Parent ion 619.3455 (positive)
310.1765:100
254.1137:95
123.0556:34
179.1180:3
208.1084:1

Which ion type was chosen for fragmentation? [2M+H]+. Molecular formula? C15H23N3O4. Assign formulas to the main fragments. 310.1765 C15H24N3O4+; 254.1137 C11H16N3O4+; 123.0556 C6H7N2O+. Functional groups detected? carboxylic acid, amide, morpholine, pyrazole. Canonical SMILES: CCc1c(C(=O)N2CCOC(C(=O)O)C2)cnn1C(C)(C)C. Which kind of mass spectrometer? Bruker timsTOF Pro 2. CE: 20/40/60 eV combined. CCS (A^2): 236.5.
